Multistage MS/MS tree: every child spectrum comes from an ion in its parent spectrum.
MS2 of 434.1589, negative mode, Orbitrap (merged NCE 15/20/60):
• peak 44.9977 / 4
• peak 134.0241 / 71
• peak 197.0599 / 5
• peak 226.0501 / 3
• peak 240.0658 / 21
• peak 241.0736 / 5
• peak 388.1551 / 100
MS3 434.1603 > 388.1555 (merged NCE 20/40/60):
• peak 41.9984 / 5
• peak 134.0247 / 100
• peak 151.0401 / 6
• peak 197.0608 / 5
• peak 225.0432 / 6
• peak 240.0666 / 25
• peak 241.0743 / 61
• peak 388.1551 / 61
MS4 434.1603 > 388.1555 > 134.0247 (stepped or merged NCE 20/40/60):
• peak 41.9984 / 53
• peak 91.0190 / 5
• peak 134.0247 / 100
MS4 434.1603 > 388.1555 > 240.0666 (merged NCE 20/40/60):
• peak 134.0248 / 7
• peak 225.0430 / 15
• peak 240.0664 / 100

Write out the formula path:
C25H24NO6- -(CH2O2)-> C24H22NO4- -(C17H18O2)-> C7H4NO2-
C25H24NO6- -(CH2O2)-> C24H22NO4- -(C10H12O)-> C14H10NO3-
Question: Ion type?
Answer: [M+HCOO]-
Question: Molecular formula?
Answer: C24H23NO4
Question: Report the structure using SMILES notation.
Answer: c1cc(NC(=O)c2cccc(OC)c2)cc(OC(CC)C(=O)c2ccccc2)c1
Question: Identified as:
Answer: N-[3-(1-benzoylpropoxy)phenyl]-3-methoxybenzamide
